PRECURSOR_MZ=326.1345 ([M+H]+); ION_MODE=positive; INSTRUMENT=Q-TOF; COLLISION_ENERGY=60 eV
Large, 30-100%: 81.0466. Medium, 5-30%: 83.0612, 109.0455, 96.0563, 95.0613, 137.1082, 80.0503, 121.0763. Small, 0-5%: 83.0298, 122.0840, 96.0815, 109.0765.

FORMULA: C15H20FN3O2S
SMILES: Cc1c(F)cccc1S(=O)(=O)NCc1nccn1CC(C)C
